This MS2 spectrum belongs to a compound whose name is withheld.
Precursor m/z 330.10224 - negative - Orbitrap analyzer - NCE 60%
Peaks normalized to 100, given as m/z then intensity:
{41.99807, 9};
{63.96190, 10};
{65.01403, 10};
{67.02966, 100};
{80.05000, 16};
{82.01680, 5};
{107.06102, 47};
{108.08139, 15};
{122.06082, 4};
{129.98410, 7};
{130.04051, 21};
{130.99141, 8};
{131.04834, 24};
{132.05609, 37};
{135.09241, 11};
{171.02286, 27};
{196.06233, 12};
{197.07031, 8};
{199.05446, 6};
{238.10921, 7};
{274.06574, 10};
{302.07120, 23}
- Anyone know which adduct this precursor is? [M-H]-
- For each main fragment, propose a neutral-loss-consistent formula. 171.02286 C6H7N2O2S-, 132.05609 C7H6N3-, 131.04834 C7H5N3-, 107.06102 C6H7N2-, 67.02966 C3H3N2-
- Label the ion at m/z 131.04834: C7H5N3-
- Name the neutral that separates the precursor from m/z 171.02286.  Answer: C9H9N3
- Give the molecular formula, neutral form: C15H17N5O2S
- Hydrogen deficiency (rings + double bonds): 10
- Which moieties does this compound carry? aniline nitrogen, sulfonamide, benzene ring, pyrazole
- SMILES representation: O=S(=O)(Nc1cccc2cn[nH]c12)c1ccnn1CC1CCC1
